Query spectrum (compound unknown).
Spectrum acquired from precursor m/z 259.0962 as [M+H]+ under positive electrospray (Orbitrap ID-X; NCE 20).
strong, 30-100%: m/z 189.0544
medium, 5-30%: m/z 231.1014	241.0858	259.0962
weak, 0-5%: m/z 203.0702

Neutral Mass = 258.0892
Precursor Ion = C15H15O4+
Fragments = 241.0858 C15H13O3+; 231.1014 C14H15O3+; 203.0702 C12H11O3+; 189.0544 C11H9O3+
Neutral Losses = H2O (water) to 241.0858, CO (carbon monoxide) to 231.1014
Formula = C15H14O4
Rdbe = 9
Class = Phenylpropanoids and polyketides > Coumarins and derivatives
Np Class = Shikimates and Phenylpropanoids / Coumarins / Simple coumarins
Groups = ketone; methoxy; benzene ring
Smiles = c1(OC)ccc2ccc(=O)oc2c1CC(=O)C(=C)C
Name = Murrayone
Main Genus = Murraya
